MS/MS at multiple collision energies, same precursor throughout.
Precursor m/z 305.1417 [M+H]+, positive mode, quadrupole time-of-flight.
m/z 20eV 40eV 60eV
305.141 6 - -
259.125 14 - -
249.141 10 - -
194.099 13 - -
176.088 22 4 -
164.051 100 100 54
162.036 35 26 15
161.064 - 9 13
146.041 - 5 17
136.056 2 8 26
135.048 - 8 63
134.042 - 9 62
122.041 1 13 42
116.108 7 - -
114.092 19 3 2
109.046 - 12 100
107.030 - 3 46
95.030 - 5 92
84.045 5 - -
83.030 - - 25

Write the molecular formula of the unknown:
C15H17FN4O2
Identify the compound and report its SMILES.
CC1CN(C(=O)c2cn(-c3ccc(F)cc3)nn2)CC(C)O1
